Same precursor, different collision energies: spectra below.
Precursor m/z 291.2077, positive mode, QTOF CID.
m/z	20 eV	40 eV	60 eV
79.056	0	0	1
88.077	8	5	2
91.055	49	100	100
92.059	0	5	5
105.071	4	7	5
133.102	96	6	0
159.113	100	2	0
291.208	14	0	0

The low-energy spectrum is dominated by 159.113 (C7H15N2O2+), the high-energy spectrum by 91.055 (C7H7+).
Adduct	[M+H]+
Fragments	159.113 C7H15N2O2+, 133.102 C10H13+, 91.055 C7H7+
Formula	C17H26N2O2
Name	2-[methyl(2-methyl-1-phenylpropyl)amino]-1-(morpholin-4-yl)ethan-1-one
Smiles	CC(C)C(c1ccccc1)N(C)CC(=O)N1CCOCC1
